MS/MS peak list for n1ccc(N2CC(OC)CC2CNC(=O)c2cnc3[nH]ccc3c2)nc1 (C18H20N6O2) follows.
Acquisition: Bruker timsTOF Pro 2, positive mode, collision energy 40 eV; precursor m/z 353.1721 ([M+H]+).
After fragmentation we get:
{117.046, 16} = C7H5N2+; {120.056, 2} = C6H6N3+; {137.059, 2}; {145.040, 100} = C8H5N2O+; {152.082, 3} = C7H10N3O+; {160.088, 10} = C9H10N3+
{192.114, 8} = C10H14N3O+; {209.141, 4} = C10H17N4O+
